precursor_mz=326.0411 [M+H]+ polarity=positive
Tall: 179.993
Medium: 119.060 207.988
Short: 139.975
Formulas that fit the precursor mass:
C16H11N3OS2 (-1.6 ppm), C13H9F2N3O3S (+1.7 ppm), C11H14F2NO4PS (-3.4 ppm); 44 CHNOPSFCl formulas within 5 ppm
Write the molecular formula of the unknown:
C16H11N3OS2
What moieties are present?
benzene ring; thiophene; thiazole
Output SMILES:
c1ccc(-c2noc(Cc3nc(-c4cccs4)cs3)n2)cc1
Instrument:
Orbitrap ID-X
Energy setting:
NCE 30%
